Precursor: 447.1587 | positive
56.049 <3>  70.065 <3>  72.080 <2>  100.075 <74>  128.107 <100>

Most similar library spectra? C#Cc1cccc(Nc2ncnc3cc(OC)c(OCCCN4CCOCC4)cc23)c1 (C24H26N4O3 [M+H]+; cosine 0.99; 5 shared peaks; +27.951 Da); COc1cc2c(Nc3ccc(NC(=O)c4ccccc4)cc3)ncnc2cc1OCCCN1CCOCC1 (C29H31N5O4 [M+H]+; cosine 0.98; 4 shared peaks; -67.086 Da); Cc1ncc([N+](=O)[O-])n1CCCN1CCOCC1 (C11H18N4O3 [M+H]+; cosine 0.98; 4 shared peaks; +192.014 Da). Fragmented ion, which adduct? [M+H]+. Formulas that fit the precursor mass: C10H24ClF5N10S (-0.1 ppm), C22H24ClFN4O3 (-1.5 ppm), C19H33ClF2O3S2 (-3.0 ppm), C16H28ClF5O6 (+4.4 ppm), C16H28F2N2O8S (-4.5 ppm); 126 CHNOPSFCl formulas within 5 ppm. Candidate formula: C22H24ClFN4O3. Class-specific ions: 100.075 = methylene-morpholinium. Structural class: Benzodiazines. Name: Gefitinib. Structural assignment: COc1cc2ncnc(Nc3ccc(F)c(Cl)c3)c2cc1OCCCN1CCOCC1. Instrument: Orbitrap ID-X. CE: 60% (normalized).
